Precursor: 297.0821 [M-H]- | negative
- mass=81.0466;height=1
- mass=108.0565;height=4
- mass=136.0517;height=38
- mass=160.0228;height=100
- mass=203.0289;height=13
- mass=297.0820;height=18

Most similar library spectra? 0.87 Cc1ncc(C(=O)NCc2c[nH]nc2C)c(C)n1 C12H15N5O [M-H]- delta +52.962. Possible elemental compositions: C15H14N4OS (+1.8 ppm), C13H19N2O2PS (-3.7 ppm), C20H11FN2 (-4.2 ppm), C14H18O5S (+6.3 ppm), C9H19ClN4O3S (+9.2 ppm); 47 CHNOPSFCl formulas within 10 ppm. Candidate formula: C15H14N4OS. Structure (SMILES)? Cc1cc(CNC(=O)c2cnc(-c3ccccc3)s2)[nH]n1. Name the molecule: N-[(3-methyl-1H-pyrazol-5-yl)methyl]-2-phenyl-1,3-thiazole-5-carboxamide. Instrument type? Bruker timsTOF Pro 2. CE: 20 eV. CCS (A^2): 174.1.
